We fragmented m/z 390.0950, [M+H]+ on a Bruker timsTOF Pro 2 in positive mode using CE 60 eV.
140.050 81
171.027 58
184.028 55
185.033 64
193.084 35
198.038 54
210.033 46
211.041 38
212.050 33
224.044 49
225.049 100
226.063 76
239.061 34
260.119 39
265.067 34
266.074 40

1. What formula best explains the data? C18H19N3O3S2
2. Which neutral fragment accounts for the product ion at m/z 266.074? C3H8O3S
3. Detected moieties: sulfone; methoxy; benzene ring; thiophene; pyrimidine
4. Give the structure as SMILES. COCc1nc(N2CCS(=O)(=O)CC2)c2c(-c3ccccc3)csc2n1
5. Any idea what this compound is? 4-[2-(methoxymethyl)-5-phenylthieno[2,3-d]pyrimidin-4-yl]-1lambda6-thiomorpholine-1,1-dione
